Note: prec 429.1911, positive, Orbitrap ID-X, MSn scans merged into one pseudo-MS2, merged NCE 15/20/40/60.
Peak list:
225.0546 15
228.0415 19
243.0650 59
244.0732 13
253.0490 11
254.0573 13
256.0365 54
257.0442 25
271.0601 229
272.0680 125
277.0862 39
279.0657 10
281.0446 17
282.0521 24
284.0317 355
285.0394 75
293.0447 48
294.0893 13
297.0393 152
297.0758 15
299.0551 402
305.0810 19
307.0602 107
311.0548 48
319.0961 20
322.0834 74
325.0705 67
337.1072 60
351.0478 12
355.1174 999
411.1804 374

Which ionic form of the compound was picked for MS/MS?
[M+H]+
Predicted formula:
C24H28O7
Q: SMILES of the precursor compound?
COc1c(O)cc2oc3cc(O)c(CC=C(C)C)c(O)c3c(=O)c2c1CCC(C)(C)O
So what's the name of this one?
Garcinone d
